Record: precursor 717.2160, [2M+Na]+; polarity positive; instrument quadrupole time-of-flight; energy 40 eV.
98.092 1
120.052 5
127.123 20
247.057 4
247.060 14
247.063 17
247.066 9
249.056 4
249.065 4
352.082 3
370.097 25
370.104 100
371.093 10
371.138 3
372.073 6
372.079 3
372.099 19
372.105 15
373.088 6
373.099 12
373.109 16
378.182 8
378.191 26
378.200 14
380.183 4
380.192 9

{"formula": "C16H18ClN5O2", "fragments": "247.060 C11H13ClN2NaO+", "rdbe": "10", "groups": "lactam; urea; benzene ring; pyrazole; aryl chloride", "smiles": "Cn1ccc(NC(=O)NC2CCCN(c3ccccc3Cl)C2=O)n1", "name": "1-[1-(2-chlorophenyl)-2-oxopiperidin-3-yl]-3-(1-methyl-1H-pyrazol-3-yl)urea"}
